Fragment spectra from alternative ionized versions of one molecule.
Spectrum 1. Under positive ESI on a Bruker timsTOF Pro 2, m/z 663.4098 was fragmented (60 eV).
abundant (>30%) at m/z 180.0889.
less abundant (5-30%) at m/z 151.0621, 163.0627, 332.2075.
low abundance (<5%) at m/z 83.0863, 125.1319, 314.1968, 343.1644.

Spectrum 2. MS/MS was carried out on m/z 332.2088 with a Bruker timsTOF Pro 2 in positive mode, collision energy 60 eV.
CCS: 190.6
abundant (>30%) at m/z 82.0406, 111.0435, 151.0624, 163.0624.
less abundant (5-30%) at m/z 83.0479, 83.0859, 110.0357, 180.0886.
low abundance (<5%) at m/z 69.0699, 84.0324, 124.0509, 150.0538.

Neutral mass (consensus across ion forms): 331.2013 from 663.4098 as [2M+H]+; 331.2015 from 332.2088 as [M+H]+
FORMULA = C17H25N5O2
FRAGMENTS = from the [M+H]+ precursor, 180.0886 C7H10N5O+, 163.0624 C7H7N4O+, 151.0624 C6H7N4O+, 83.0859 C6H11+, 83.0479 C5H7O+
SMILES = CC(C)C1CCC(C(=O)NCCc2nnc3c(=O)[nH]ccn23)CC1
